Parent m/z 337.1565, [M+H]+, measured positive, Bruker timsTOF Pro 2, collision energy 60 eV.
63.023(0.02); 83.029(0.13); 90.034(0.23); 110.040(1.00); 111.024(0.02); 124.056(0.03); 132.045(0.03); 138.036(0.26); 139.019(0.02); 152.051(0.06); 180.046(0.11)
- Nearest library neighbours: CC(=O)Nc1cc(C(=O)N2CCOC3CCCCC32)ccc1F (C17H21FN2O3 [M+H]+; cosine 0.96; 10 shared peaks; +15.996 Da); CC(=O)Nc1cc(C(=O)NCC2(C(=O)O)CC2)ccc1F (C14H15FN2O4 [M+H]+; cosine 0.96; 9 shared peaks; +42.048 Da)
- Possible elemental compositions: C17H21FN2O4 (+2.0 ppm), C14H26Cl2N4O (+2.5 ppm), C11H23F3N2O6 (-4.8 ppm), C15H29O4PS (-9.5 ppm); 51 CHNOPSFCl formulas within 10 ppm
- MolecularFormula: C17H21FN2O4
- Identify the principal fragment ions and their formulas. 180.046 C9H7FNO2+; 152.051 C8H7FNO+; 138.036 C7H5FNO+; 124.056 C7H7FN+; 110.040 C6H5FN+; 90.034 C6H4N+
- Annotated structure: CCOC(=O)CCN(C(=O)c1ccc(F)c(NC(C)=O)c1)C1CC1
